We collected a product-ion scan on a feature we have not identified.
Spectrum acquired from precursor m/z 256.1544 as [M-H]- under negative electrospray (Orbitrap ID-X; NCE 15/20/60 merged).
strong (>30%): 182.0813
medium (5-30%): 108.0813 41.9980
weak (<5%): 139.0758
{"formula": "C13H23NO4", "smiles": "N(C(=O)OC(C)(C)C)C(CC1CCCC1)C(=O)O"}
